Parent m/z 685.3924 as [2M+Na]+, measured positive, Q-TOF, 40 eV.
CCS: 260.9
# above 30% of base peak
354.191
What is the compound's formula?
C17H25N5O2
